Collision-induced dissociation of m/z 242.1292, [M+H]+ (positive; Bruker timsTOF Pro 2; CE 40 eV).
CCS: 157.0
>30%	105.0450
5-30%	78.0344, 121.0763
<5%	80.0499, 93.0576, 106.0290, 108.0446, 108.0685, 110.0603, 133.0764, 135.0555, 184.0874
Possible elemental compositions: C6H17ClFN7 (+0.5 ppm), C14H15N3O (+1.7 ppm), C11H16FN3O2 (-3.0 ppm), C12H20NO2P (-5.2 ppm); 10 CHNOPSFCl formulas within 10 ppm
What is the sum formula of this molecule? C14H15N3O
Key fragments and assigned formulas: 121.0763 C7H9N2+, 105.0450 C6H5N2+, 78.0344 C5H4N+
In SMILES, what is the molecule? CCN(C(=O)c1cccnc1)c1cccnc1C
Identify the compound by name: N-ethyl-N-(2-methylpyridin-3-yl)pyridine-3-carboxamide
